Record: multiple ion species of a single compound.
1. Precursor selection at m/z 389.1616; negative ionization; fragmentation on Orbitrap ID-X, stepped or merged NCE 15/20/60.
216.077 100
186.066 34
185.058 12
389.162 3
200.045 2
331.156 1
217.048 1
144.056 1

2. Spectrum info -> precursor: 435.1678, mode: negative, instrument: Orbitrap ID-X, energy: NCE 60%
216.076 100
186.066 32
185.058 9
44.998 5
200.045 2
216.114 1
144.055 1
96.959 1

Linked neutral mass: 390.1689 from 389.1616 as [M-H]-, 390.1696 from 435.1678 as [M+HCOO]-
{"formula": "C22H22N4O3", "smiles": "COCc1cc(=O)n(CC(=O)Nc2ccc3c(c2)CCC3)c(-c2ccncc2)n1"}
